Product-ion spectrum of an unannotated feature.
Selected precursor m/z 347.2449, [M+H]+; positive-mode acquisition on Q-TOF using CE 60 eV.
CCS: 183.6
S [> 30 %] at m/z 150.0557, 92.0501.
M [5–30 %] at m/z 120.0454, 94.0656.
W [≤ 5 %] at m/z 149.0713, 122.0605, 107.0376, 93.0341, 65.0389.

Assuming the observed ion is [M+H]+, M is 347.2449 - 1.0073 = 346.2376 Da.
18 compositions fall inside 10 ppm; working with C19H30N4O2 (+2.2 ppm; RDBE 7).
Fragment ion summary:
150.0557 C8H8NO2+, loss of C11H23N3
120.0454 C7H6NO+, loss of C12H25N3O
94.0656 C6H8N+, loss of C13H23N3O2
92.0501 C6H6N+, loss of C13H25N3O2
65.0389 C5H5+, loss of C14H26N4O2
Pieces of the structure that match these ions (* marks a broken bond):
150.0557 *C(=O)c1ccc(C)nc1OC
120.0454 *c1ccc(C)nc1OC
92.0501 *c1ccc(C)nc1*
Everything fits COc1nc(C)ccc1C(=O)N1CCCCC(N2CCN(C)CC2)C1, a C19H30N4O2 molecule.
